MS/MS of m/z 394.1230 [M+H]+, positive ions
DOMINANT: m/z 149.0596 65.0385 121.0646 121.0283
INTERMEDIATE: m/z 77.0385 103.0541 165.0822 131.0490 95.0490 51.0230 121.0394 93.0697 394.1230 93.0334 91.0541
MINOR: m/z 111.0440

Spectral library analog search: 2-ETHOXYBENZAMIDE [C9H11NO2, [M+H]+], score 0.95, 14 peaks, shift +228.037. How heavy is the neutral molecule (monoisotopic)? 393.1159. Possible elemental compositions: C18H20FN3O4S (-0.3 ppm), C21H16F5NO (+1.3 ppm), C12H23Cl2F2N5O3 (+2.9 ppm), C15H21F2N3O5S (-3.2 ppm), C22H12FN7 (+4.8 ppm); 76 CHNOPSFCl formulas within 5 ppm. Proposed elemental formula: C18H20FN3O4S. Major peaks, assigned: 165.0822 C9H10FN2+, 149.0596 C9H9O2+, 131.0490 C9H7O+, 121.0646 C8H9O+, 121.0283 C7H5O2+, 103.0541 C8H7+, 77.0385 C6H5+, 65.0385 C5H5+. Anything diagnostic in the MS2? 77.0385 = phenyl. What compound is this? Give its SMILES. CCOc1ccccc1C(=O)NCCN1c2cc(F)ccc2N(C)S1(=O)=O. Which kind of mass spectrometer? Orbitrap ID-X, MSn scans merged into one pseudo-MS2. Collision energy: NCE 20/30/40/60 merged.
